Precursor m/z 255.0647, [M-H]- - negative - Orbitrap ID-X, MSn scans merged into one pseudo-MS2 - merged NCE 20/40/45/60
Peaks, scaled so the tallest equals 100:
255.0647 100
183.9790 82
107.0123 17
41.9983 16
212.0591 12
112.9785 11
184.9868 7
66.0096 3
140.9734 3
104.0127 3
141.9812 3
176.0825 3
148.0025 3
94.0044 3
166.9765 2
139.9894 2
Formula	C10H13ClN4O2
Diagnostic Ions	41.9983 = cyanate
Rdbe	6
Class	Organoheterocyclic compounds > Imidazopyrimidines > Purines and purine derivatives
Smiles	CCCCCn1c(=O)[nH]c(=O)c2[nH]c(Cl)nc21
